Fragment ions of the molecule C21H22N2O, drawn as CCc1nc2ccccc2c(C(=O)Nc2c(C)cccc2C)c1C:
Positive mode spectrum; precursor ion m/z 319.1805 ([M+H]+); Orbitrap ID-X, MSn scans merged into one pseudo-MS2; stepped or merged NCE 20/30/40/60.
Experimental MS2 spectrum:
1) 170.096(100) C12H12N+
2) 319.180(63) C21H23N2O+
3) 115.054(36)
4) 188.107(32)
5) 171.104(31) C12H13N+
6) 181.065(20) C13H9O+
7) 248.107(17)
8) 156.081(17) C11H10N+
